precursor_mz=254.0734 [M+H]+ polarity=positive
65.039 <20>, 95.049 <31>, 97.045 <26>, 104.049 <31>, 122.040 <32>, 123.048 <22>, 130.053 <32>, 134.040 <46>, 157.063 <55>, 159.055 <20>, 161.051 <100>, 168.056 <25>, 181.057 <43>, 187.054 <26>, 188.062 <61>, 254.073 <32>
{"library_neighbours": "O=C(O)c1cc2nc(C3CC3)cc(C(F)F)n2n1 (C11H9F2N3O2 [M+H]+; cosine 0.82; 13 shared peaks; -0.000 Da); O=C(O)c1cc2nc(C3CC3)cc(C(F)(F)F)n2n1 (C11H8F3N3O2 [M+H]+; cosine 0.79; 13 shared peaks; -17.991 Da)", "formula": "C11H9F2N3O2", "fragments": "188.062 C10H7FN3+; 187.054 C10H6FN3+; 157.063 C9H7N3+", "smiles": "O=C(O)c1cnn2c(C(F)F)cc(C3CC3)nc12", "instrument": "Orbitrap ID-X", "collision_energy": "NCE 60%"}
